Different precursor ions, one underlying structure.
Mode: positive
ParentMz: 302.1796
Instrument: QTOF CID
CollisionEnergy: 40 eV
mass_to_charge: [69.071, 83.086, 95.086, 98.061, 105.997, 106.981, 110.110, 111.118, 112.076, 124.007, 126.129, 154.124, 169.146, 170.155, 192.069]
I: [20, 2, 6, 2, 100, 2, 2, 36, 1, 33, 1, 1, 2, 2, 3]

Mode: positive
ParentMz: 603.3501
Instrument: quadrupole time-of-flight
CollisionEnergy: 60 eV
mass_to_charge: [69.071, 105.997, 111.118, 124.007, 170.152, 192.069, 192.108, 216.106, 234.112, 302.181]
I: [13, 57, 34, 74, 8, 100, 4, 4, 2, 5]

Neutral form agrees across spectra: 301.1723 from 302.1796 as [M+H]+; 301.1714 from 603.3501 as [2M+H]+.
Question: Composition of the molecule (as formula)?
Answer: C15H27NO3S
Question: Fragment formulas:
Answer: from the [2M+H]+ precursor, 192.069 C7H14NO3S+, 124.007 C2H6NO3S+, 111.118 C8H15+, 105.997 C2H4NO2S+, 69.071 C5H9+
Question: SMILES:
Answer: CC1CCC(NC(=O)CS(=O)(=O)C2CCCC2)C(C)C1
